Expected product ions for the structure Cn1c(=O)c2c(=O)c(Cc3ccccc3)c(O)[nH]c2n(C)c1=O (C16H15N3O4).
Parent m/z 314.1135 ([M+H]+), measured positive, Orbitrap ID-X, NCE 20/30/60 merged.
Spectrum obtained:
(91.0541,3) C7H7+
(110.0481,3)
(161.0343,12)
(179.0450,37)
(197.0557,5)
(236.0674,100) C10H10N3O4+
(314.1138,37) C16H16N3O4+
